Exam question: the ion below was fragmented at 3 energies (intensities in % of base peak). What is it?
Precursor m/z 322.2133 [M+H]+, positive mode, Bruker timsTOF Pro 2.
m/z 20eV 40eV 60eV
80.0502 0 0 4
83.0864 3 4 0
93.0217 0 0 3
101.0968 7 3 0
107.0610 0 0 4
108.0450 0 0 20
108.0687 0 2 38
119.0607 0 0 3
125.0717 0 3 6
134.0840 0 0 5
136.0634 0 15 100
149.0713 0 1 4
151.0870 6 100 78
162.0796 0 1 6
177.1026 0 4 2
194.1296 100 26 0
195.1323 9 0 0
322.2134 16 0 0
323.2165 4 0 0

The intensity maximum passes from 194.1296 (C10H16N3O+) at low energy to 136.0634 (C7H8N2O+) at high energy.
Give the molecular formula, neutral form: C17H27N3O3
Structure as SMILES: CCC(CC)(CO)C(=O)N1CCN(c2ccc(OC)cn2)CC1
